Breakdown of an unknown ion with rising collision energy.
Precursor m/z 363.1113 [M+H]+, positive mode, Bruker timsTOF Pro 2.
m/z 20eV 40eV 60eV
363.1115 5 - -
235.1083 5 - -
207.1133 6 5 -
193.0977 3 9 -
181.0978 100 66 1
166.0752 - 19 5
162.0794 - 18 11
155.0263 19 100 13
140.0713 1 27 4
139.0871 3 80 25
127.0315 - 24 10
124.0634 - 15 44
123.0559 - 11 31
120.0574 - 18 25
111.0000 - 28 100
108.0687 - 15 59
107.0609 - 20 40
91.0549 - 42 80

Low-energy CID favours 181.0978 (C9H13N2O2+), whereas high-energy CID favours 111.0000 (C6H4Cl+).
{"formula": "C18H19ClN2O4", "smiles": "O=C(Nc1cc(NC(C)=O)ccc1OC)C(C)Oc1cccc(Cl)c1", "name": "2-(3-chlorophenoxy)-N-(5-acetamido-2-methoxyphenyl)propanamide"}
